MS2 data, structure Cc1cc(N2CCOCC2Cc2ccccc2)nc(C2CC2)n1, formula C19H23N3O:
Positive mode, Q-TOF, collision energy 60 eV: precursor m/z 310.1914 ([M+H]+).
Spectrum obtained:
#m/e	rel_int	Annotation
115.055	252	C9H7+
133.077	641	C8H9N2+
147.092	529	C9H11N2+
148.091	267
161.108	540	C10H13N2+
162.105	443	C9H12N3+
174.103	1000	C10H12N3+
188.119	572	C11H14N3+
CCS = 172.2
